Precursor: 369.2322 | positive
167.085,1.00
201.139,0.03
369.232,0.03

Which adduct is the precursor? [M+H]+. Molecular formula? C26H28N2. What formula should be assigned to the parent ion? C26H29N2+. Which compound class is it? Benzenoids > Benzene and substituted derivatives > Diphenylmethanes. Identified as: cinnarizine. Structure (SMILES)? C(=Cc1ccccc1)CN1CCN(C(c2ccccc2)c2ccccc2)CC1. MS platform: Orbitrap ID-X. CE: 15% (normalized).
